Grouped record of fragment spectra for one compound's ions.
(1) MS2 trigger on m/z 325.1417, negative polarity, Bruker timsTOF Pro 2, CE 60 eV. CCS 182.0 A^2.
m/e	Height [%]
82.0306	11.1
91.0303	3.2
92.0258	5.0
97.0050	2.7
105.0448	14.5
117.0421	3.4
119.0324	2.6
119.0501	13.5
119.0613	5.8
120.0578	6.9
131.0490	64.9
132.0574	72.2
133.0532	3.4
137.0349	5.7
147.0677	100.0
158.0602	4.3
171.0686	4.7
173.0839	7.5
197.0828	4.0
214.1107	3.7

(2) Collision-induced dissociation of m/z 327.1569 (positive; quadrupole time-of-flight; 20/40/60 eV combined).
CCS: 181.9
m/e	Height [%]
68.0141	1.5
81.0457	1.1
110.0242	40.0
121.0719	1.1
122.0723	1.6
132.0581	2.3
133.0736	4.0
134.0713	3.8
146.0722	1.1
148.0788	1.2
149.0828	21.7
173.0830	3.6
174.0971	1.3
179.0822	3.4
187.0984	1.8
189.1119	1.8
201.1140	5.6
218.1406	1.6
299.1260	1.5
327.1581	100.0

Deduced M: 326.1490 from 325.1417 as [M-H]-; 326.1496 from 327.1569 as [M+H]+.
1. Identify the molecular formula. C16H18N6O2
2. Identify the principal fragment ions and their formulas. from the [M-H]- precursor, 173.0839 C9H9N4-, 147.0677 C7H7N4-, 132.0574 C7H6N3-, 105.0448 C6H5N2-, 82.0306 C4H4NO-
3. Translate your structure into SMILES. Cc1cn2nc(NC3CCN(C(=O)c4ncoc4C)C3)ccc2n1
4. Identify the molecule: 1-(5-methyl-1,3-oxazole-4-carbonyl)-N-{2-methylimidazo[1,2-b]pyridazin-6-yl}pyrrolidin-3-amine
